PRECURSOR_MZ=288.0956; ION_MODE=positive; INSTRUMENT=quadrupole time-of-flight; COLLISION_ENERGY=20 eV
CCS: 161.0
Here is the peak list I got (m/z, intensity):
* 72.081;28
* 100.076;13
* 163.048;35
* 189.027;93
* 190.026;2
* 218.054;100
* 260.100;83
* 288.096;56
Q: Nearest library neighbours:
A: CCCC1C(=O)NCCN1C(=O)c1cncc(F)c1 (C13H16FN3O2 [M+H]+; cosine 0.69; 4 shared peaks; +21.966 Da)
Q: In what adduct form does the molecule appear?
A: [M+H-NH3]+
Q: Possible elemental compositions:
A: C12H15F3N4O2 (+0.5 ppm), C15H17FN4S (-3.0 ppm), C9H17ClN8O2 (-4.7 ppm); 43 CHNOPSFCl formulas within 10 ppm
Q: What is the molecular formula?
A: C12H15F3N4O2
Q: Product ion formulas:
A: 260.100 C11H13F3N3O+, 218.054 C8H7F3N3O+, 189.027 C7H4F3N2O+, 163.048 C6H6F3N2+, 72.081 C4H10N+
Q: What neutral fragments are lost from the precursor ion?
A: CO (carbon monoxide) to 260.100
Q: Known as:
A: 2,2-dimethyl-3-({[4-(trifluoromethyl)pyridin-2-yl]carbamoyl}amino)propanamide
Q: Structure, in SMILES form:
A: FC(F)(F)c1ccnc(NC(=O)NCC(C)(C)C(N)=O)c1
